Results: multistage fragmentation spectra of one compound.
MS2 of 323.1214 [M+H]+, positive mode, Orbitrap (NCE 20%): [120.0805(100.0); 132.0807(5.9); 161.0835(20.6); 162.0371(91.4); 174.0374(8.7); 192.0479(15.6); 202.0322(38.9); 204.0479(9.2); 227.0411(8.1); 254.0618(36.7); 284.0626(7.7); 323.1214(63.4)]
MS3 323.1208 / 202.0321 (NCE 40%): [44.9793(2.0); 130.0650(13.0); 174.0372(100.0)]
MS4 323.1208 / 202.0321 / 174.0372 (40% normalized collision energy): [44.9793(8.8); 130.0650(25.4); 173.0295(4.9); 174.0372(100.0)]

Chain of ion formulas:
C19H19N2OS+, minus C8H11N gives C11H8NOS+, minus CO gives C10H8NS+
{"formula": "C19H18N2OS", "smiles": "c12ccccc1c(SCC(=O)N1CCc3ccccc31)cn2C"}
